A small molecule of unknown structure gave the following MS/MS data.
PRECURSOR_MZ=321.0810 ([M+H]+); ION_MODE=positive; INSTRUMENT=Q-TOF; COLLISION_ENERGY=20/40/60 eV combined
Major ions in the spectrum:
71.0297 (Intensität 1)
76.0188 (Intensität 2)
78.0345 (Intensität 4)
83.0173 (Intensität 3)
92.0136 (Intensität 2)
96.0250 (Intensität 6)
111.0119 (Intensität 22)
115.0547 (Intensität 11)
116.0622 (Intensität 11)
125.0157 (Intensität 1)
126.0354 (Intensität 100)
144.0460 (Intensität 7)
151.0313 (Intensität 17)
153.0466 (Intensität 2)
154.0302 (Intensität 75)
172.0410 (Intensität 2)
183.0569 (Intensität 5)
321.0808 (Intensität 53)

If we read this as [M+H]+, the neutral should be 321.0810 - 1.0073 = 320.0737 Da.
Taking C16H14ClFN2O2 from the 79 candidates at 10 ppm (+2.9 ppm error, RDBE 10).
Fragment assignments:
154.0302 C7H5FNO2+, loss of C9H10ClN
151.0313 C9H8Cl+, loss of C7H7FN2O2
126.0354 C6H5FNO+, loss of C10H10ClNO
116.0622 C9H8+, loss of C7H7ClFN2O2
115.0547 C9H7+, loss of C7H8ClFN2O2
96.0250 C5H3FN+, loss of C11H12ClNO2
83.0173 C4H2FN+, loss of C12H13ClNO2
Bond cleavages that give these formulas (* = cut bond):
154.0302 *C(=O)c1ncc(OC)cc1F
151.0313 *CC(C*)c1cccc(Cl)c1
126.0354 *c1ncc(OC)cc1F
96.0250 *c1cnc(*)c(F)c1
Answer: C16H14ClFN2O2, c1c(OC)cnc(C(=O)N2CC(c3cccc(Cl)c3)C2)c1F
